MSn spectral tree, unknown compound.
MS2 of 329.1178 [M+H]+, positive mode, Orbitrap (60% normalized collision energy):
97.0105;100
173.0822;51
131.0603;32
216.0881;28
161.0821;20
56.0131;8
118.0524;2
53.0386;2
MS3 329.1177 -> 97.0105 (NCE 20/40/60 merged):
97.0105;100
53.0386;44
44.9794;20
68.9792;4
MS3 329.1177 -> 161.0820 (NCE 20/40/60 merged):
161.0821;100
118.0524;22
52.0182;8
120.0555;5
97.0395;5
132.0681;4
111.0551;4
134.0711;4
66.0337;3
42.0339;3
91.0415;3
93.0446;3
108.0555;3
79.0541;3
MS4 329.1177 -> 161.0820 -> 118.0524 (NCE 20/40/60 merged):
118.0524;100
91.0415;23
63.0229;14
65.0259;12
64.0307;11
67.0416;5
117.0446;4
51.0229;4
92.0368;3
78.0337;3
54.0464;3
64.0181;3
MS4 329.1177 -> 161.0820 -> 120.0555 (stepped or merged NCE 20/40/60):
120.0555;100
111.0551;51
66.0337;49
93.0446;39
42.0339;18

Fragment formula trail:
C15H17N6OS+ -(C10H12N6O)-> C5H5S+
C15H17N6OS+ -(C7H8N2OS)-> C8H9N4+ -(CH3N2)-> C7H6N2+
C15H17N6OS+ -(C7H8N2OS)-> C8H9N4+ -(C2H3N)-> C6H6N3+
{"formula": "C15H16N6OS", "smiles": "Cn1nc(-c2cnccn2)cc1CNC(=O)NCc1cccs1"}
